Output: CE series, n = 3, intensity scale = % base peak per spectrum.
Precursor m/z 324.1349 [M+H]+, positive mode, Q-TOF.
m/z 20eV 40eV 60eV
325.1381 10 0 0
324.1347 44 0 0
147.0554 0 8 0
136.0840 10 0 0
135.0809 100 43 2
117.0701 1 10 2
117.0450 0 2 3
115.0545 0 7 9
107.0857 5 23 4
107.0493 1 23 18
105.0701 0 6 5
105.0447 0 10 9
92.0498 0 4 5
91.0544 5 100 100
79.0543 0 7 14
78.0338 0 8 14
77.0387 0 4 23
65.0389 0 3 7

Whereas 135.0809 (C9H11O+) is the most intense fragment under gentle conditions, 91.0544 (C7H7+) prevails under harsh ones.
Anyone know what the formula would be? C18H17N3O3
Elucidated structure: O=C(NCc1ccccc1OCC)c1cc(-c2ccccn2)no1
